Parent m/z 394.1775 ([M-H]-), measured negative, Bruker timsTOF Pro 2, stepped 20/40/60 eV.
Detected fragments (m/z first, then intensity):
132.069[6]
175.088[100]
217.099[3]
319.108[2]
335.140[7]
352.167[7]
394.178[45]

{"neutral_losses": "C2H2O (ketene) to 352.167", "formula": "C22H25N3O4", "smiles": "COc1ccc(C(CC(=O)Nc2ccc3c(c2)CCN3C(C)=O)NC(C)=O)cc1"}
